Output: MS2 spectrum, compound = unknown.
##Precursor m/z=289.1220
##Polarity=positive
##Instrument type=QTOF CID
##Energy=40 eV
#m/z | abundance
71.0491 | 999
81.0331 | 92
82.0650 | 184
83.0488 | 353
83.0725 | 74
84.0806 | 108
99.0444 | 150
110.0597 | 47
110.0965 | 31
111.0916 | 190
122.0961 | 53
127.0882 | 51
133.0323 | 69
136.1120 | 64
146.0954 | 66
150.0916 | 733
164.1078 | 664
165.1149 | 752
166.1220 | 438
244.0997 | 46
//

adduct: [M+H]+
neutral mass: 288.1144
formula: C12H20N2O4S
rdbe: 4
smiles: CC1(C(N)=O)CCN(C(=O)C2(S(C)(=O)=O)CCC2)C1
